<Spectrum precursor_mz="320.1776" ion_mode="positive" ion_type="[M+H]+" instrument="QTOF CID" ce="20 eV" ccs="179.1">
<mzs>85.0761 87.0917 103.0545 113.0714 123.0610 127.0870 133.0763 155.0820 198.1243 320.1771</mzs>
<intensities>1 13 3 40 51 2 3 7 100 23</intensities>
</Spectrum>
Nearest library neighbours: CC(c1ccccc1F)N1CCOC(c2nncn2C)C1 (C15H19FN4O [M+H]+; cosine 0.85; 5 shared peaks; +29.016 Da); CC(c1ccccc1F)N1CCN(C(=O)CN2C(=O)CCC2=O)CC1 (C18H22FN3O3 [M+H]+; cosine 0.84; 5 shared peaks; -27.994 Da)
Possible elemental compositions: C10H22FN9S (+0.1 ppm), C14H23F2N3O3 (-1.3 ppm), C17H22FN3O2 (+2.3 ppm); 23 CHNOPSFCl formulas within 10 ppm
Neutral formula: C17H22FN3O2
Proposed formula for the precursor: C17H23FN3O2+
Fragment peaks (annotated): 198.1243 C9H16N3O2+, 123.0610 C8H8F+, 113.0714 C5H9N2O+
What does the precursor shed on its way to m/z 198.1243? C8H7F
Output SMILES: CC(c1cccc(F)c1)N1CCN(C(=O)C(=O)NC2CC2)CC1
